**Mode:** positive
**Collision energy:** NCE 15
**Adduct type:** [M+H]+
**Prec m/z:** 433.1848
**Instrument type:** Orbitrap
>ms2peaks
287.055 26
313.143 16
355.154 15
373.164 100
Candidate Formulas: C17H29N4O7P (+0.3 ppm), C23H28O8 (-2.1 ppm), C11H26ClF5N8O2 (-2.8 ppm); 87 CHNOPSFCl formulas within 5 ppm
Formula: C23H28O8
Fragments: 373.164 C21H25O6+, 355.154 C21H23O5+, 313.143 C19H21O4+
Rdbe: 10
Class: Lipids and lipid-like molecules / Prenol lipids
Name: Salvinorin A
Smiles: O=C(OC)C1CC(OC(C)=O)C(=O)C2C1(C)CCC1C(=O)OC(c3ccoc3)CC12C
Main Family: Lamiaceae
